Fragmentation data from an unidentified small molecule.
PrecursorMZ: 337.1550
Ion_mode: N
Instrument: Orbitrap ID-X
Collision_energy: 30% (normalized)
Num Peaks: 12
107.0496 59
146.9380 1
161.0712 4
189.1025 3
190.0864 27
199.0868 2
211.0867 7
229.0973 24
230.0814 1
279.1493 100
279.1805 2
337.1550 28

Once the [M-H]- adduct is accounted for, M = 337.1550 + 1.0073 = 338.1623 Da.
Of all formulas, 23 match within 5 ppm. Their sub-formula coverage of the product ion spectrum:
C15H23ClN6O +0.3 ppm, 84%
C14H23N6O2P +0.8 ppm, 98%
C10H20F2N8O3 -1.1 ppm, 97%
C20H22N2O3 -2.3 ppm, 99%
C13H19FN8O2 +2.3 ppm, 98%
Scoring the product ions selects C20H22N2O3 (mass error -2.3 ppm, RDBE 11).
Subformula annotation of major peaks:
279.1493 C18H19N2O-, loss of C2H2O2
229.0973 C13H13N2O2-, loss of C7H8O
211.0867 C13H11N2O-, loss of C7H10O2
189.1025 C11H13N2O-, loss of C9H8O2
161.0712 C9H9N2O-, loss of C11H12O2
107.0496 C7H7O-, loss of C13H14N2O2
Product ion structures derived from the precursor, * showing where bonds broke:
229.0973 *CC(=O)Nc1ccc(C)c(NC(=O)C2CC2)c1
189.1025 *Nc1ccc(C)c(NC(=O)C2CC2)c1
161.0712 *CC(=O)Nc1ccc(C)c(N*)c1
107.0496 *Oc1ccccc1C
Output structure Cc1ccc(NC(=O)COc2ccccc2C)cc1NC(=O)C1CC1, formula C20H22N2O3.
